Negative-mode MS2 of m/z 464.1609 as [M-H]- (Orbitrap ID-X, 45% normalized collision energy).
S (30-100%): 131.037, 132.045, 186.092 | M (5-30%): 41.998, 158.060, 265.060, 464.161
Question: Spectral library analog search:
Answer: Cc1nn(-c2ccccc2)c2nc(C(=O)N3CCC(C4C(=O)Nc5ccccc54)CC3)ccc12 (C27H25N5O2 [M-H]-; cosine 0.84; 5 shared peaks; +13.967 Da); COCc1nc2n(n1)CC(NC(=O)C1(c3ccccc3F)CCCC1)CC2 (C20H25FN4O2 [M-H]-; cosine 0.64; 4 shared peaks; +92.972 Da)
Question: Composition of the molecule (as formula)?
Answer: C28H23N3O4
Question: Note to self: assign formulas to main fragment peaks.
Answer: 265.060 C15H9N2O3-, 186.092 C12H12NO-, 158.060 C10H8NO-, 132.045 C8H6NO-, 131.037 C8H5NO-
Question: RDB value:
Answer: 19
Question: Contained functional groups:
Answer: amide; lactam; imide; benzene ring; piperidine
Question: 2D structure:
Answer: C(=O)(c1cccc(N2C(=O)c3ccccc3C2=O)c1)N1CCC(C2C(=O)Nc3ccccc32)CC1
